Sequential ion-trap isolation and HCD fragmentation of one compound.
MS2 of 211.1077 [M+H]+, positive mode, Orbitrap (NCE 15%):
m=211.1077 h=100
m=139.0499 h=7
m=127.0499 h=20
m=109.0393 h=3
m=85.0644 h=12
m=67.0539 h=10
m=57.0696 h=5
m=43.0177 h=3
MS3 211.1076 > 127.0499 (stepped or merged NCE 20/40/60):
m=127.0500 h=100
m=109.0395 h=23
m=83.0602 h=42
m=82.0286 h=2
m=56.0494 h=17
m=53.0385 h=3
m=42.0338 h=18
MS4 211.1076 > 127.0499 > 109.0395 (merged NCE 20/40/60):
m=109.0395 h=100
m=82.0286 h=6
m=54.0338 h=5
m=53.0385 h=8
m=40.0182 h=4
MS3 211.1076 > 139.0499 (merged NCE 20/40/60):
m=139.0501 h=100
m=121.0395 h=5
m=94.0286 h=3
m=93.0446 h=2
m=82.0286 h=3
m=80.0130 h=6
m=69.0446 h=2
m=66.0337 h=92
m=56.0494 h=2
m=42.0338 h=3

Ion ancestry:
C10H15N2O3+ -(C5H8O)-> C5H7N2O2+ -(H2O)-> C5H5N2O+
C10H15N2O3+ -(C4H8O)-> C6H7N2O2+
What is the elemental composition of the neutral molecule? C10H14N2O3. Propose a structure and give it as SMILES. Cc1nn(C2CCOCC2)cc1C(=O)O.
